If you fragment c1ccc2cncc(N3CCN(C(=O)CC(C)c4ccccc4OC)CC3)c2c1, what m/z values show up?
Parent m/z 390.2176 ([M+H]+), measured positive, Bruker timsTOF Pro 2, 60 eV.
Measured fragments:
77.0385 13 C6H5+
79.0544 17 C6H7+
83.0606 10 C4H7N2+
91.0545 6 C7H7+
103.0545 22 C8H7+
105.0702 77 C8H9+
120.0574 11
121.0646 7 C8H9O+
128.0505 7 C9H6N+
130.0649 10 C9H8N+
132.0811 7 C9H10N+
135.0810 100 C9H11O+
143.0721 7 C10H9N+
144.0809 8 C10H10N+
154.0658 8 C11H8N+
156.0709 7
157.0766 54 C10H9N2+
169.0765 15 C11H9N2+
171.0925 59 C11H11N2+
214.1339 22 C13H16N3+
CCS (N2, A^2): 187.2
